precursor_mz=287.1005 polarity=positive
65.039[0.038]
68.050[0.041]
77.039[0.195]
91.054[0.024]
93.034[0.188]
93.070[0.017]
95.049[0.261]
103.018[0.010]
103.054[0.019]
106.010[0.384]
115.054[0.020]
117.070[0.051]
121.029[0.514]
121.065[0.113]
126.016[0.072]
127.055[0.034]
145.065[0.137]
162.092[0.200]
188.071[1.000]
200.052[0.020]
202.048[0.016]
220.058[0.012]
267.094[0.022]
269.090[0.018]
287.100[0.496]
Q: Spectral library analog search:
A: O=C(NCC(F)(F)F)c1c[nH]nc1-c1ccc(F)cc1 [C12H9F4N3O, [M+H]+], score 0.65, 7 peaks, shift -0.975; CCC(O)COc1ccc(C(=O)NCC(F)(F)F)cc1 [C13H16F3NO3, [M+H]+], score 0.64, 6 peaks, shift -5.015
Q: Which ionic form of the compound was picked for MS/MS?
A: [M+H]+
Q: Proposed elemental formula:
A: C13H13F3N2O2
Q: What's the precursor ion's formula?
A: C13H14F3N2O2+
Q: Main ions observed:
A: 188.071 C11H10NO2+; 121.029 C7H5O2+; 106.010 C3H2F2NO+
Q: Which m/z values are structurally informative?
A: 77.039 = phenyl
Q: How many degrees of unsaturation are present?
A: 7
Q: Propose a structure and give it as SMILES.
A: N#CCCCOc1ccc(C(=O)NCC(F)(F)F)cc1
Q: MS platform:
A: Bruker timsTOF Pro 2
Q: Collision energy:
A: stepped 20/40/60 eV
Q: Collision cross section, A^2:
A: 162.5
